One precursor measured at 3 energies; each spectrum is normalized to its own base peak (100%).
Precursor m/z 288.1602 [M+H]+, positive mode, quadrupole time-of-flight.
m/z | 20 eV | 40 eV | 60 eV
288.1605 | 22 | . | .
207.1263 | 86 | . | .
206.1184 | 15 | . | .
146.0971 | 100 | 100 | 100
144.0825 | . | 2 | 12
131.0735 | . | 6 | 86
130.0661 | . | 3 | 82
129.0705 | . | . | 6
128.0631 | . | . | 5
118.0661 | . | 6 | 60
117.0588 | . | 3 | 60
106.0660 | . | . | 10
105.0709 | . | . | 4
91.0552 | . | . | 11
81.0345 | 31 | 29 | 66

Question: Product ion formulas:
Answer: 207.1263 C12H17NO2+; 206.1184 C12H16NO2+; 146.0971 C10H12N+; 144.0825 C10H10N+; 131.0735 C9H9N+; 130.0661 C9H8N+; 118.0661 C8H8N+; 117.0588 C8H7N+
Question: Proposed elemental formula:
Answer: C17H21NO3
Question: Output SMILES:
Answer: CC1Cc2ccccc2N1CC(O)COCc1ccco1
